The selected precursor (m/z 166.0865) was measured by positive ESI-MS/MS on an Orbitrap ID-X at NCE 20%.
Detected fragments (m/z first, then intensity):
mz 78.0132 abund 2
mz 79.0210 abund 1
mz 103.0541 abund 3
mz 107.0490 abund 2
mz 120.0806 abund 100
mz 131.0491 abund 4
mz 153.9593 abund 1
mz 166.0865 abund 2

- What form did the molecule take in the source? [M+H]+
- What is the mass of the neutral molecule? 165.0790
- Ion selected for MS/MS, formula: C9H12NO2+
- Major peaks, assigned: 131.0491 C9H7O+; 120.0806 C8H10N+; 103.0541 C8H7+
- Which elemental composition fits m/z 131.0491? C9H7O+
- Neutral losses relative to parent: CH2O2 (formic acid (or H2O + CO)) to 120.0806
- Are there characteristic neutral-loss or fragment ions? 120.0806 = phenylalanine immonium
- Anyone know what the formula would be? C9H11NO2
- Determine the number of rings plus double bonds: 5
- Classification: Carboxylic acids and derivatives / Amino acids, peptides, and analogues
- Functional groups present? carboxylic acid; primary amine; benzene ring
- Proposed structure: NC(Cc1ccccc1)C(=O)O
- Substance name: phenylalanine
- Name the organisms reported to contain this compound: Caenorhabditis elegans, Escherichia coli and 27 more
